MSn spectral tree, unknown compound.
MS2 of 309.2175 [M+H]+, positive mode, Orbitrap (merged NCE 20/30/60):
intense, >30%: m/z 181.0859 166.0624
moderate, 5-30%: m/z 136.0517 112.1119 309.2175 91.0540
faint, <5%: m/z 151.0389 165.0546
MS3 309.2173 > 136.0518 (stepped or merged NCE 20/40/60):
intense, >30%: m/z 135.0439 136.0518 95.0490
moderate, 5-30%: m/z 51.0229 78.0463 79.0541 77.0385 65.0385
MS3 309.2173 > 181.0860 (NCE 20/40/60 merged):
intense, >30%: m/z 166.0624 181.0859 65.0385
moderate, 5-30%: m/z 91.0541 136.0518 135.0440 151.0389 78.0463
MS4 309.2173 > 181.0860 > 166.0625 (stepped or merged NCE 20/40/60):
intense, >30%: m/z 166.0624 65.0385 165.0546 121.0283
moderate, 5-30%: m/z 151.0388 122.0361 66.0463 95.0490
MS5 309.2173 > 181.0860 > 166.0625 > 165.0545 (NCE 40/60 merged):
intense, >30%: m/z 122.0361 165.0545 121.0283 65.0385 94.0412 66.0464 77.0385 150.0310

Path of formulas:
C17H29N2O3+ -(C9H21N2O)-> C8H8O2+
C17H29N2O3+ -(C7H16N2)-> C10H13O3+ -(CH3)-> C9H10O3+ -(H)-> C9H9O3+
1. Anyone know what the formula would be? C17H28N2O3
2. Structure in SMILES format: CCN1CCCC1CNCc1ccc(OC)c(OC)c1OC
